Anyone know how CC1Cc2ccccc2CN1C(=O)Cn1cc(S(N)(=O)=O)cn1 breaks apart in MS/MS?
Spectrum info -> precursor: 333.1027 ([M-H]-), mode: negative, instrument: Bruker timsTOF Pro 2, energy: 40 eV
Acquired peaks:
(67.0297, 3)
(77.9656, 58)
(79.9811, 60)
(107.0244, 13)
(117.9832, 13)
(146.0027, 100)
(158.0021, 5)
(160.0173, 4)
CCS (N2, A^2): 179.8
